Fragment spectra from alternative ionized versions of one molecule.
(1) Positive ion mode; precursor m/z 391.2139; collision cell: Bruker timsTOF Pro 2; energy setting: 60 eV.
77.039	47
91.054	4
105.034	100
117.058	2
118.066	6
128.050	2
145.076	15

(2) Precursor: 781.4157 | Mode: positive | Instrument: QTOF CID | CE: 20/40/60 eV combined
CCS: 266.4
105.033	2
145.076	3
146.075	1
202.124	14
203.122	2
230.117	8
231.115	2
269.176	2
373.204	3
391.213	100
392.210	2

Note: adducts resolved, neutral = 390.2066 from 391.2139 as [M+H]+; 390.2042 from 781.4157 as [2M+H]+.
formula	C23H26N4O2
fragments	from the [2M+H]+ precursor, 391.213 C23H27N4O2+, 373.204 C23H25N4O+, 230.117 C14H16NO2+, 202.124 C13H16NO+
smiles	CC1(C(=O)NCCc2ccc3cn[nH]c3c2)CCCN(C(=O)c2ccccc2)C1
